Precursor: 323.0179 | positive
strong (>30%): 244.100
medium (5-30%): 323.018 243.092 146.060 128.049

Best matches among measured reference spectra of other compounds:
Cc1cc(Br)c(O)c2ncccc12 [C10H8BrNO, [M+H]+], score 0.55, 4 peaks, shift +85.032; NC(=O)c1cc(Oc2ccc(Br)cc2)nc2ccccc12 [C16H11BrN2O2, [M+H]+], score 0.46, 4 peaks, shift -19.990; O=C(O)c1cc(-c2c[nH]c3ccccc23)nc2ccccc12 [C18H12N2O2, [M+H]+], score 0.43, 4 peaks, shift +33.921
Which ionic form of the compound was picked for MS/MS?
[M+H]+
Uncharged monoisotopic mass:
322.0106
Neutral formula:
C17H11BrN2
Write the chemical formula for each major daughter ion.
244.100 C17H12N2+; 243.092 C17H11N2+
Which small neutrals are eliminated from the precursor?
Br (a bromine radical) to 244.100; BrH (hydrogen bromide) to 243.092
Which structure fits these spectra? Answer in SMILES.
Brc1ccc(-c2cn3c(ccc4ccccc43)n2)cc1
Give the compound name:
2-(4-bromophenyl)imidazo[1,2-a]quinoline
Which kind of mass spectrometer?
Orbitrap ID-X
Collision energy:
NCE 60
